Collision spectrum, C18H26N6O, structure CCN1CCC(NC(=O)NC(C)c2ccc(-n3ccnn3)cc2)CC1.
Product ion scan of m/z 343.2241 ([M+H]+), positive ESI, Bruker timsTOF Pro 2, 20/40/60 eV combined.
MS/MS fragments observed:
intense [>30%]: 112.112 [C7H14N+]	144.081	343.225 [C18H27N6O+] | moderate [5-30%]: 103.055 [C8H7+]	104.063 [C8H8+]	129.139 [C7H17N2+]	155.118 [C8H15N2O+]	315.218
CCS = 176.0
